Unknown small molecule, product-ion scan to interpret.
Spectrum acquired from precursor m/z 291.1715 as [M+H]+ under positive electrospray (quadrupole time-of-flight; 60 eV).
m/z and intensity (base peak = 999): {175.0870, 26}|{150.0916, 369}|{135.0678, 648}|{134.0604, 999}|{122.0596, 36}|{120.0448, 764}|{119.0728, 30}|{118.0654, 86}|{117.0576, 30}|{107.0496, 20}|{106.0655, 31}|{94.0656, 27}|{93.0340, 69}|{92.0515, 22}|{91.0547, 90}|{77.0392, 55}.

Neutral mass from [M+H]+: 291.1715 - 1.0073 = 290.1642 Da.
10 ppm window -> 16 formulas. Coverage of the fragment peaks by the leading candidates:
C9H22N8OS +1.7 ppm, 20%
C16H22N2O3 +4.1 ppm, 78%
C10H23N6O2P +7.6 ppm, 21%
C11H20F2N6O -8.4 ppm, 41%
C9H19FN8O2 +9.4 ppm, 42%
We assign C16H22N2O3, which fits the MS/MS peaks best (+4.1 ppm; RDBE = 7).
Reading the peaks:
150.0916 C9H12NO+, loss of C7H11NO2
135.0678 C8H9NO+, loss of C8H14NO2
134.0604 C8H8NO+, loss of C8H15NO2
120.0448 C7H6NO+, loss of C9H17NO2
118.0654 C8H8N+, loss of C8H15NO3
93.0340 C6H5O+, loss of C10H18N2O2
91.0547 C7H7+, loss of C9H16N2O3
Matched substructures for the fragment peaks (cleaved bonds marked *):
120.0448 *N(*)c1ccccc1OC
93.0340 *Oc1ccccc1*
Output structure c1cccc(OC)c1N1CCN(CC2CC2C(=O)O)CC1, formula C16H22N2O3.
